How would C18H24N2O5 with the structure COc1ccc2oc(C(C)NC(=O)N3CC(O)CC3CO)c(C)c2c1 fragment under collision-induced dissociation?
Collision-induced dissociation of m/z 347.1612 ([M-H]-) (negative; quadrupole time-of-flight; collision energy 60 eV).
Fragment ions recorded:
- STRONG: 189.080, 172.053, 148.052, 146.036, 145.027, 116.071, 114.057, 98.062
